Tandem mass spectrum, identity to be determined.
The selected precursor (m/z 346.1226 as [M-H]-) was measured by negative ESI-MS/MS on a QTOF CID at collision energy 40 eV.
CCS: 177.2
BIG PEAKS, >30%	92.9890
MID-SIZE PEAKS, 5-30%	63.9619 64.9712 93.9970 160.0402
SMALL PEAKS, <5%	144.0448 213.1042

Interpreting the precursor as [M-H]- gives M = 346.1226 + 1.0073, i.e. 347.1299 Da.
Against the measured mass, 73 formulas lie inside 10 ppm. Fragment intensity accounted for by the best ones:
C17H21N3O3S -1.4 ppm, 100%
C11H22N7O2PS +1.6 ppm, 100%
C10H18FN9O2S +3.0 ppm, 100%
C14H22FN3O4S -4.7 ppm, 100%
Tied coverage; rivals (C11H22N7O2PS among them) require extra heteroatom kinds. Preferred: C17H21N3O3S, -1.4 ppm, RDBE 9.
Observed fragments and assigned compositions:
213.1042 C13H13N2O-, loss of C4H7NO2S
93.9970 CH4NO2S-, loss of C16H16N2O
92.9890 CH3NO2S-, loss of C16H17N2O
64.9712 HO2S-, loss of C17H19N3O
63.9619 O2S-, loss of C17H20N3O
The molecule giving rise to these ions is C1(n2cccc2C(=O)NCc2cccc(CS(=O)(=O)NC)c2)CC1 (C17H21N3O3S).
